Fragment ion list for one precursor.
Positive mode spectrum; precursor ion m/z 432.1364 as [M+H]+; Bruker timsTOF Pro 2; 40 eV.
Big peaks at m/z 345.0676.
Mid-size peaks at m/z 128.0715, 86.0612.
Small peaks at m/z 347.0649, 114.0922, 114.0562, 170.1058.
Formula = C18H26ClN3O5S
Smiles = CN(CCN1CCOCC1)C(=O)C1CN(S(=O)(=O)c2ccccc2Cl)CCO1
